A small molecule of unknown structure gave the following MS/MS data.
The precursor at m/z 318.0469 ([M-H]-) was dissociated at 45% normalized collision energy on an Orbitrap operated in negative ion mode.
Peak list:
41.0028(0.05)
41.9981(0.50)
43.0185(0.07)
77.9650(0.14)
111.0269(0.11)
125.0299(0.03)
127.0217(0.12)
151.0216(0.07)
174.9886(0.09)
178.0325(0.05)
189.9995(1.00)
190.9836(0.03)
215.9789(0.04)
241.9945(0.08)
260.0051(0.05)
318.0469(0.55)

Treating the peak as [M-H]- leaves a neutral of 318.0469 + 1.0073 = 319.0542 Da.
The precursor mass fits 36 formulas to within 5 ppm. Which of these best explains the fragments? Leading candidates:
C7H18ClN5O3S2 +0.7 ppm, 95%
C13H10FN5O2S +0.8 ppm, 100%
C12H17NO5S2 -2.0 ppm, 100%
C10H11F2N5O3S -2.8 ppm, 100%
C11H15FN3O3PS -4.4 ppm, 100%
Tie-break: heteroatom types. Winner C12H17NO5S2 (-2.0 ppm, RDBE 5); runner-up C13H10FN5O2S needs more element kinds.
What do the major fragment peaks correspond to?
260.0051 C9H10NO4S2-, loss of C3H6O
241.9945 C9H8NO3S2-, loss of C3H8O2
189.9995 C6H8NO2S2-, loss of C6H8O3
174.9886 C6H7O2S2-, loss of C6H9NO3
111.0269 C6H7S-, loss of C6H9NO5S
77.9650 NO2S-, loss of C12H16O3S
43.0185 C2H3O-, loss of C10H13NO4S2
41.9981 CNO-, loss of C11H16O4S2; cyanate
41.0028 C2HO-, loss of C10H15NO4S2
Matched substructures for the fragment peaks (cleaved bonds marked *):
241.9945 *C(*)CC(=O)NS(=O)(=O)c1cc(C)c(C)s1
189.9995 *NS(=O)(=O)c1cc(C)c(C)s1
174.9886 *S(=O)(=O)c1cc(C)c(C)s1
111.0269 *c1cc(C)c(C)s1
ID: Cc1cc(S(=O)(=O)NC(=O)CC2OCCCO2)sc1C  FORMULA: C12H17NO5S2
